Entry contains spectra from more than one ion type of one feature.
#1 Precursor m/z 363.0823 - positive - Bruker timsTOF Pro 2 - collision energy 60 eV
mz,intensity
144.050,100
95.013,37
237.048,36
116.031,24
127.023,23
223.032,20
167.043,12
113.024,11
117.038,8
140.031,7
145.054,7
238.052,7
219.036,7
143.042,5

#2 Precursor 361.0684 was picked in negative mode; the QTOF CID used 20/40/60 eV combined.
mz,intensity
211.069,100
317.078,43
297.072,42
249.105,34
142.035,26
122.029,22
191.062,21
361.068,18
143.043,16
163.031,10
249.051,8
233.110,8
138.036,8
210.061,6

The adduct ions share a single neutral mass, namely 362.0750 from 363.0823 as [M+H]+; 362.0757 from 361.0684 as [M-H]-.
{"formula": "C14H16F2N2O5S", "fragments": "from the [M-H]- precursor, 317.078 C13H15F2N2O3S-; 297.072 C13H14FN2O3S-; 211.069 C10H9F2N2O-; 191.062 C10H8FN2O-; 122.029 C3H8NO2S-", "smiles": "c1(NC(=O)C2(C(=O)O)CC2)cc(NS(=O)(=O)CCC)c(F)cc1F"}
